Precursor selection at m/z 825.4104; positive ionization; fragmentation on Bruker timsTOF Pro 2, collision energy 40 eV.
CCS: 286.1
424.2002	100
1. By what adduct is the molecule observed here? [2M+Na]+
2. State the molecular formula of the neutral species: C25H27N3O2
3. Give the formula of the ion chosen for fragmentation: C50H54N6NaO4+
4. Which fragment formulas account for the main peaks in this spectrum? 424.2002 C25H27N3NaO2+
